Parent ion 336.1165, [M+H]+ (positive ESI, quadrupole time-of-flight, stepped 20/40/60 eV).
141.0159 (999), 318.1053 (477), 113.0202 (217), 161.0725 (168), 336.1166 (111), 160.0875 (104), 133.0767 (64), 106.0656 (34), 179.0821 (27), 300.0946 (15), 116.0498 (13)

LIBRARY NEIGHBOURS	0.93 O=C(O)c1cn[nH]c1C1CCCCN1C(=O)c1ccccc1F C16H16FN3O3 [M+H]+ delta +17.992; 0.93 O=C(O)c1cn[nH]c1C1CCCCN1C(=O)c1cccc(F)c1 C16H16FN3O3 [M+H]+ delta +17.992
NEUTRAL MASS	335.1081
CANDIDATE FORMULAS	C19H17N3OS (0.0 ppm), C9H22ClN3O8 (-1.0 ppm), C16H15F2N3O3 (+3.2 ppm), C9H23FN3O5PS (+3.6 ppm); 67 CHNOPSFCl formulas within 10 ppm
FORMULA	C16H15F2N3O3
FRAGMENTS	318.1053 C16H14F2N3O2+, 141.0159 C7H3F2O+, 113.0202 C6H3F2+
SMILES	O=C(O)c1cn[nH]c1C1CCCCN1C(=O)c1cccc(F)c1F
NAME	5-[1-(2,3-difluorobenzoyl)piperidin-2-yl]-1H-pyrazole-4-carboxylic acid
